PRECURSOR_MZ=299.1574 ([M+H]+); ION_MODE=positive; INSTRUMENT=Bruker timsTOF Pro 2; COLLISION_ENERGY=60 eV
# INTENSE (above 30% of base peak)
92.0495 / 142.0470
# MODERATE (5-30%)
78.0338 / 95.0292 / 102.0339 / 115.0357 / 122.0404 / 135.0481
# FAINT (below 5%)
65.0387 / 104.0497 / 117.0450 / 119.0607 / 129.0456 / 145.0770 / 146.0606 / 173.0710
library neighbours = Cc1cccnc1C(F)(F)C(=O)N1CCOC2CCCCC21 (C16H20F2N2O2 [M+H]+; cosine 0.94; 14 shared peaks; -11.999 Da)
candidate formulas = C10H26N4O2S2 (+1.4 ppm), C15H20F2N2O2 (+2.8 ppm), C12H24F2N2O2S (-8.5 ppm); 25 CHNOPSFCl formulas within 10 ppm
formula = C15H20F2N2O2
groups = amide; pyridine; morpholine
smiles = CCC1(C)COCCN1C(=O)C(F)(F)c1ncccc1C
